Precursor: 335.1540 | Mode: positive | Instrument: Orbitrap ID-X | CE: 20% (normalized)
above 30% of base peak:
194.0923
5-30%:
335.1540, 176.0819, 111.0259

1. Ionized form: [M+H]+
2. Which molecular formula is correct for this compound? C16H22N4O2S
3. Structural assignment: c1(C)ccc(CN(C)C(=O)Nc2cc(C3CCCO3)nn2C)s1
